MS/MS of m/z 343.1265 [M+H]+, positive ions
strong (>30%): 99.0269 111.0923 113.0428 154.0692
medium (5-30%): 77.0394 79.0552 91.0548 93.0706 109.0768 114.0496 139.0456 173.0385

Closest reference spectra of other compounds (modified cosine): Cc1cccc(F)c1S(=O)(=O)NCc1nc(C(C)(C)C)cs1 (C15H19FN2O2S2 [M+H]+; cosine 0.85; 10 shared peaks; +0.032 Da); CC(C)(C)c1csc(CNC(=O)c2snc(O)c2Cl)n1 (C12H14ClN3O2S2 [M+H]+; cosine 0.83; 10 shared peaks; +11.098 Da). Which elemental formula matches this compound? C14H22N4O2S2. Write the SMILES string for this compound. Cc1nn(C)c(C)c1S(=O)(=O)NCc1nc(C(C)(C)C)cs1. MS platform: Bruker timsTOF Pro 2. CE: 60 eV. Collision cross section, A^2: 178.9.
